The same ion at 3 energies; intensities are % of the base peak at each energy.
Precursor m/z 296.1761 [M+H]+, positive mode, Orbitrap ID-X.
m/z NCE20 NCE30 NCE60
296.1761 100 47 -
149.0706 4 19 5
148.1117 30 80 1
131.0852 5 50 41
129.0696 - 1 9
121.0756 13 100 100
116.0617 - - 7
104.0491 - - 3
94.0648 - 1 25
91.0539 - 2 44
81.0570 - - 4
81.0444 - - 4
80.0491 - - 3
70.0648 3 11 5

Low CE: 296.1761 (C18H22N3O+) most intense. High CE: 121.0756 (C7H9N2+) most intense.
FRAGMENTS	149.0706 C8H9N2O+, 148.1117 C10H14N+, 131.0852 C10H11+, 121.0756 C7H9N2+, 94.0648 C6H8N+, 91.0539 C7H7+, 70.0648 C4H8N+
FORMULA	C18H21N3O
SMILES	O=C(C1CCc2[nH]ncc2C1)N1CCCC1c1ccccc1
